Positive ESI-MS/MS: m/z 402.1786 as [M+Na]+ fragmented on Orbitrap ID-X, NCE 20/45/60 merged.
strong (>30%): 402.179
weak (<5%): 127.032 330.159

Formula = C22H25N3O3
Rdbe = 12
Smiles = n1c(C(=O)OCC)nc2ccccc2c1N(CCC)c1ccc(OCC)cc1
